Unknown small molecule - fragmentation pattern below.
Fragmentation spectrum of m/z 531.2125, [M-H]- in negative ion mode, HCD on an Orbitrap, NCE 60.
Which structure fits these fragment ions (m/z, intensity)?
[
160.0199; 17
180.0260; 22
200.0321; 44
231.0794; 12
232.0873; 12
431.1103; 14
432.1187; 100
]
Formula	C29H27F3N6O
Smiles	Cc1ccc(C(=O)Nc2ccc(CN3CCN(C)CC3)c(C(F)(F)F)c2)cc1C#Cc1cnc2ccnn2c1
